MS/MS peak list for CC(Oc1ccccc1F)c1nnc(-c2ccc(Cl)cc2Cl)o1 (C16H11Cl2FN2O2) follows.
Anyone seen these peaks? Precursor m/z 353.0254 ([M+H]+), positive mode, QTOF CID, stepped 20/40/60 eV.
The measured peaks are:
109.0453 4 C7H6F+
139.0558 8 C8H8FO+
144.9611 12 C6H3Cl2+
150.0234 4
170.9642 9
171.9718 15
172.9564 80
185.9751 4
197.9875 11
240.9934 63 C10H7Cl2N2O+
242.0009 100
242.9981 17
353.0260 14 C16H12Cl2FN2O2+
Collision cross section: 176.5
